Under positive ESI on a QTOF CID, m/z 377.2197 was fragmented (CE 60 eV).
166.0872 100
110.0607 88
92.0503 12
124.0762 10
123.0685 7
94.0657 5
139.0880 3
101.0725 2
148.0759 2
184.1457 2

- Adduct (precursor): [M+H]+
- Monoisotopic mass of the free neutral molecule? 376.2111
- Anyone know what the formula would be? C19H28N4O4
- Fragment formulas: 166.0872 C9H12NO2+, 139.0880 C7H11N2O+, 124.0762 C7H10NO+, 110.0607 C6H8NO+, 94.0657 C6H8N+, 92.0503 C6H6N+
- Predicted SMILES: Cc1ccn(CC(C)(O)C(=O)N2CCC(N3CCCNC3=O)CC2)c(=O)c1
